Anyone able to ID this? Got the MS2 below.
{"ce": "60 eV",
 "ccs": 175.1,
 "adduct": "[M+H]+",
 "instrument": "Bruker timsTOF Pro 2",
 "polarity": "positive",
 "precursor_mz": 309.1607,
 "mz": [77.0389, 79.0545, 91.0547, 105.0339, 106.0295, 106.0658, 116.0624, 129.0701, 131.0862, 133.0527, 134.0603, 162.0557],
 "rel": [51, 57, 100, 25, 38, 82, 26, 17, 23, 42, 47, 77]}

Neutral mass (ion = [M+H]+): 309.1607 - 1.0073 = 308.1534 Da.
10 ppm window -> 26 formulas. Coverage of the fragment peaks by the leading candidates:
C16H21FN2O3 -0.6 ppm, 100%
C19H20N2O2 +3.1 ppm, 100%
C14H21ClN6 +5.8 ppm, 100%
Both C19H20N2O2 and C14H21ClN6 account for the product ions equally. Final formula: C19H20N2O2 (+3.1 ppm, RDBE 11).
Annotated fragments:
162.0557 C9H8NO2+, loss of C10H13N
134.0603 C8H8NO+, loss of C11H13NO
133.0527 C8H7NO+, loss of C11H14NO
116.0624 C9H8+, loss of C10H13N2O2
106.0658 C7H8N+, loss of C12H13NO2
106.0295 C6H4NO+, loss of C13H17NO
91.0547 C7H7+, loss of C12H14N2O2; benzyl/tropylium
79.0545 C6H7+, loss of C13H14N2O2
77.0389 C6H5+, loss of C13H16N2O2; phenyl
Which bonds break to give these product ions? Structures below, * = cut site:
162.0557 *C(=O)c1cccc2c1OCCN2
134.0603 *c1cccc2c1OCCN2
133.0527 *c1cccc2c1OCCN2
91.0547 *C(*)c1ccccc1
Everything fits O=C(c1cccc2c1OCCN2)N1CCC(c2ccccc2)C1, a C19H20N2O2 molecule.
